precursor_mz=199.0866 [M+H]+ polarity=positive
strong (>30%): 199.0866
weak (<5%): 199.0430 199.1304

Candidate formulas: C12H10N2O (+0.1 ppm), C4H12ClFN6 (-1.4 ppm). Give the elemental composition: C12H10N2O. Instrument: Orbitrap ID-X. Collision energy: 20% (normalized).
